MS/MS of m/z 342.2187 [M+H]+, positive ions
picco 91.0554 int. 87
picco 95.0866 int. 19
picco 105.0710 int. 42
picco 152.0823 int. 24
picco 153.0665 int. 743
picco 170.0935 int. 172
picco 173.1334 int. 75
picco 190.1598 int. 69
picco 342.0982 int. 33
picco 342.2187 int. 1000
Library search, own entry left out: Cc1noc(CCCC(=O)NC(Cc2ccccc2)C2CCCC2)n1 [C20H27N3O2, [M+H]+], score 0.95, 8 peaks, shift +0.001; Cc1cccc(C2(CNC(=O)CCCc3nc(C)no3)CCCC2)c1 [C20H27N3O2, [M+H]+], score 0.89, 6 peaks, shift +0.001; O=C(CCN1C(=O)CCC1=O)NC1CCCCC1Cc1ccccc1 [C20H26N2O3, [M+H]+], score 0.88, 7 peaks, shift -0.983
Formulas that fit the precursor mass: C17H28FN3O3 (-0.1 ppm), C20H27N3O2 (+3.2 ppm), C12H32ClN7S (-4.2 ppm), C25H27N (-8.6 ppm); 27 CHNOPSFCl formulas within 10 ppm
Assigned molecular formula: C20H27N3O2
Precursor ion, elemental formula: C20H28N3O2+
Which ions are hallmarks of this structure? 91.0554 = benzyl/tropylium
Structure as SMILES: Cc1noc(CCCC(=O)NC2CCCCC2Cc2ccccc2)n1
Instrument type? Bruker timsTOF Pro 2
Energy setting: 20 eV
CCS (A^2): 183.5
